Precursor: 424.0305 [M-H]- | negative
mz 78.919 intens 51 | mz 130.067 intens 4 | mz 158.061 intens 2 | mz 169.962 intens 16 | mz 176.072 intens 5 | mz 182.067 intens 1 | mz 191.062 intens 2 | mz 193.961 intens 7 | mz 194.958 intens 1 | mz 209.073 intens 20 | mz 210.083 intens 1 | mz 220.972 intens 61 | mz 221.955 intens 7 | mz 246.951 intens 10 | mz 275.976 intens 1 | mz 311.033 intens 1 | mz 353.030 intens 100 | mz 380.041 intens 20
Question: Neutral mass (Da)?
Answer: 425.0375
Question: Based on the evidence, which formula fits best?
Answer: C20H16BrN3O3
Question: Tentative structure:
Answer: O=C(O)C1Cc2ccccc2CN1C(=O)c1cnn(-c2ccc(Br)cc2)c1
Question: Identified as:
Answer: 2-[1-(4-bromophenyl)-1H-pyrazole-4-carbonyl]-1,2,3,4-tetrahydroisoquinoline-3-carboxylic acid
Question: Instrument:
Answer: Bruker timsTOF Pro 2
Question: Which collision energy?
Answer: 40 eV
Question: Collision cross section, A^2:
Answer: 196.4
